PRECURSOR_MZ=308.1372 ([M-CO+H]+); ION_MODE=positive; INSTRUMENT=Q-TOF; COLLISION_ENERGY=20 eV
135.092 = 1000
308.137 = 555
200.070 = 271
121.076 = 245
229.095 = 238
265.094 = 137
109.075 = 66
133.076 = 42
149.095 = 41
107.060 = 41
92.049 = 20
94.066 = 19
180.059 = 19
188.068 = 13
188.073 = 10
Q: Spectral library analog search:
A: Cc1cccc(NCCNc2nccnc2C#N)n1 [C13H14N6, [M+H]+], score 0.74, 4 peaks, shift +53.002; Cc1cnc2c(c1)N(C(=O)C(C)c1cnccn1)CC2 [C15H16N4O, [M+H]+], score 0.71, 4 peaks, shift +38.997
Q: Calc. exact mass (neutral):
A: 335.1245
Q: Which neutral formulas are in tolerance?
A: C13H22ClN3O5 (+0.1 ppm), C17H16F3N3O (+0.9 ppm), C19H20ClF2N (-1.2 ppm), C15H21N5S2 (+3.0 ppm), C12H22F4NO3P (-7.5 ppm); 60 CHNOPSFCl formulas within 10 ppm
Q: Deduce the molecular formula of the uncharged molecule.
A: C17H16F3N3O
Q: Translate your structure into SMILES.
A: O=C1NCCN(Cc2ccccn2)C1c1ccccc1C(F)(F)F
Q: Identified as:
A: 4-[(pyridin-2-yl)methyl]-3-[2-(trifluoromethyl)phenyl]piperazin-2-one
